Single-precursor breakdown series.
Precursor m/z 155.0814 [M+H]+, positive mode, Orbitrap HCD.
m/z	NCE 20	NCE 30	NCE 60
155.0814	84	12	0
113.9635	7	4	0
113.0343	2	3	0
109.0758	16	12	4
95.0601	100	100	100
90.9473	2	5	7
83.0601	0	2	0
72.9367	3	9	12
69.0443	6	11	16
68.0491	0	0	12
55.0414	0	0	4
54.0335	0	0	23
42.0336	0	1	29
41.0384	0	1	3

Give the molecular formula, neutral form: C7H10N2O2. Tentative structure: Cn1cc(CCC(=O)O)cn1.
